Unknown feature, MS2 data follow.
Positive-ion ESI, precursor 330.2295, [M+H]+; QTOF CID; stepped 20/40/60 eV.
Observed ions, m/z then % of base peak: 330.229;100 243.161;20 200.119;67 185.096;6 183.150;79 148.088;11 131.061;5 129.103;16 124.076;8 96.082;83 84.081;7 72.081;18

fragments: 200.119 C12H14N3+; 183.150 C10H19N2O+; 96.082 C6H10N+
formula: C18H27N5O
smiles: CCCNC(=O)CN1CCC(Nc2nc(C)cc(C)c2C#N)CC1
